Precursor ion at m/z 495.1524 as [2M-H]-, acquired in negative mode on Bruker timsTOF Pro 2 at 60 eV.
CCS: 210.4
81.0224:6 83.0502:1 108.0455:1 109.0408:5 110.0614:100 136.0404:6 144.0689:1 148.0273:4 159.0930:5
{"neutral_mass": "248.0797", "formula": "C12H12N2O4", "precursor_ion": "C24H23N4O8-", "fragments": "159.0930 C10H11N2-; 136.0404 C7H6NO2-; 110.0614 C6H8NO-; 109.0408 C5H5N2O-", "smiles": "Cc1oc(CNC(=O)c2ccc[nH]2)cc1C(=O)O"}
